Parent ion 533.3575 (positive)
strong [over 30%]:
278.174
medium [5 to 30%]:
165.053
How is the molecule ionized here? [2M+Na]+
Which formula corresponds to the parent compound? C14H25NO3
Which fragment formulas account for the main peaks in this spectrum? 278.174 C14H25NNaO3+, 165.053 C7H10NaO3+
Annotated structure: CC1CCC(C)N(C(=O)CC(C)(C)CC(=O)O)C1
MS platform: Bruker timsTOF Pro 2
Collision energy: 20/40/60 eV combined
Collision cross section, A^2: 240.2
